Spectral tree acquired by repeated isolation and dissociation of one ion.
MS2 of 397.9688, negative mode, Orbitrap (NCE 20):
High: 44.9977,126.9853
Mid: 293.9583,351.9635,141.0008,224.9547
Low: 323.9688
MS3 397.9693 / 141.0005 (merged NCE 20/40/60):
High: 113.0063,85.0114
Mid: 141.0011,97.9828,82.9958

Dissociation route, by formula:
C15H13BrNO5S-, minus C9H8BrNO3 gives C6H5O2S-
Question: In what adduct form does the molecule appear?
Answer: [M+HCOO]-
Question: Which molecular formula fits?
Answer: C14H12BrNO3S
Question: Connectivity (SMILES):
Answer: O=C(COC(=O)c1ccsc1)NCc1ccc(Br)cc1
